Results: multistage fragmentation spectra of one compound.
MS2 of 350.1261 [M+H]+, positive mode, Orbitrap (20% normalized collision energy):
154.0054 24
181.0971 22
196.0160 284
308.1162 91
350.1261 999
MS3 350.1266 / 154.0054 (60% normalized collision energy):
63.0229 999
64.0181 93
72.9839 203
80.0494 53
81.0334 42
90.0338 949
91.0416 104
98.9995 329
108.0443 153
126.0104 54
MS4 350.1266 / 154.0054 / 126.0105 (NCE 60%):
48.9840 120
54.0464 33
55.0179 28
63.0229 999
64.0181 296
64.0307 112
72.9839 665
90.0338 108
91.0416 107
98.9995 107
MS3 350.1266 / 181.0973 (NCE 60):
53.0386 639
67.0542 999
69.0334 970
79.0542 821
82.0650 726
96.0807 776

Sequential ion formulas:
C17H21ClN3O3+, minus C10H16N2O2 gives C7H5ClNO+, minus CO gives C6H5ClN+
C17H21ClN3O3+, minus C8H8ClNO gives C9H13N2O2+
- Composition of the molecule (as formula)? C17H20ClN3O3
- In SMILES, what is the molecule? CC(=O)Nc1ccc(C(=O)N2CCC3(CC2)CNC(=O)C3)cc1Cl
